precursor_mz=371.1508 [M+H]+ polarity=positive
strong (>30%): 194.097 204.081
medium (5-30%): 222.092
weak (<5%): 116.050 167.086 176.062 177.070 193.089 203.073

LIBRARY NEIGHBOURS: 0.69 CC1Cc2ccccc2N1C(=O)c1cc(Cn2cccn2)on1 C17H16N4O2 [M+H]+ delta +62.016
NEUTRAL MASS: 370.1430
CANDIDATE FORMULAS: C15H23F4N2O2P (+0.5 ppm), C22H18N4O2 (+1.5 ppm), C19H19FN4O3 (-1.6 ppm), C13H26N2O8S (+6.9 ppm), C14H24F6O2S (+9.2 ppm); 91 CHNOPSFCl formulas within 10 ppm
FORMULA: C22H18N4O2
SMILES: c1ccccc1C1CN(C(=O)c2cc(Cn3cccn3)on2)c2ccccc21
INSTRUMENT: Bruker timsTOF Pro 2
COLLISION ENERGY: 40 eV
CCS: 189.9
